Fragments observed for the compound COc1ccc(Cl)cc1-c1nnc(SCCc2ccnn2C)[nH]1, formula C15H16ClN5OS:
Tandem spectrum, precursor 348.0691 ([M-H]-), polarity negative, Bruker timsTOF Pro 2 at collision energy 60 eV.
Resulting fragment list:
mz | RelativeIntensity
:--- | :---
132.999 | 0.027
141.964 | 0.178
151.991 | 0.648
160.994 | 0.177
161.002 | 0.025
169.960 | 1.000
195.961 | 0.044
196.970 | 0.206
208.029 | 0.126
224.978 | 0.223
239.996 | 0.024
240.000 | 0.025
